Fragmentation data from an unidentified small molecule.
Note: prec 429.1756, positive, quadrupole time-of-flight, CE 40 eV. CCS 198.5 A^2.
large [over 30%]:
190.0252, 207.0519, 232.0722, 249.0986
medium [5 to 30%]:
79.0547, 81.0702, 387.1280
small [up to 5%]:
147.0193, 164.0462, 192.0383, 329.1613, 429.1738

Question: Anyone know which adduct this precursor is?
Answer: [M+H]+
Question: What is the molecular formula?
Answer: C19H23F3N4O4
Question: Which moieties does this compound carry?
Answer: amide, pyridine, pyrimidine, trifluoromethyl
Question: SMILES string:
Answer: CCCn1c(=O)[nH]c(=O)c2cc(C(=O)NC3CCCC(OCC(F)(F)F)C3)cnc21
